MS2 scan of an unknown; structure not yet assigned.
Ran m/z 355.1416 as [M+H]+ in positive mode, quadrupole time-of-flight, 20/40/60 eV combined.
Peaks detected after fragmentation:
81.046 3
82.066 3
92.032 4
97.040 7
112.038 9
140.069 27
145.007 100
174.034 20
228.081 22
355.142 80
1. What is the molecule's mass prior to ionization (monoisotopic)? 354.1337
2. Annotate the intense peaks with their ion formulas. 228.081 C9H14N3O2S+, 145.007 C4H5N2O2S+, 140.069 C5H9F3N+, 112.038 C3H5F3N+, 92.032 C3H4F2N+, 82.066 C5H8N+
3. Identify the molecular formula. C13H21F3N4O2S
4. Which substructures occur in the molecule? tertiary amine, sulfonamide, pyrrolidine, pyrazole, trifluoromethyl
5. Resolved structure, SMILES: CCN(CC1CCN(S(=O)(=O)c2cnn(C)c2)C1)CC(F)(F)F
